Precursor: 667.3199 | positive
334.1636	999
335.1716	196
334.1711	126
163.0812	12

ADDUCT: [2M+H]+
FORMULA: C18H23NO5
FRAGMENTS: 334.1636 C18H24NO5+
SMILES: Cc1ccccc1C1CN(C(=O)C2=CC(O)C(O)C(O)C2)CCO1
INSTRUMENT: Bruker timsTOF Pro 2
COLLISION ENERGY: 20 eV
CCS: 260.4
